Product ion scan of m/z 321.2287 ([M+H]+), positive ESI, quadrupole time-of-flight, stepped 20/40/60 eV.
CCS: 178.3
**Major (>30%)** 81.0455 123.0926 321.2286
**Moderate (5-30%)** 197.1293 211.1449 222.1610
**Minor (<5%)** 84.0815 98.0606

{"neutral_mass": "320.2212", "precursor_ion": "C17H29N4O2+", "fragments": "211.1449 C11H19N2O2+; 123.0926 C7H11N2+; 81.0455 C4H5N2+", "formula": "C17H28N4O2", "rdbe": "6", "groups": "amide, methoxy, tertiary amine, pyrrolidine, pyrazole", "smiles": "COC1CC(C(=O)N2CCCC2)N(Cc2cnn(C(C)C)c2)C1"}
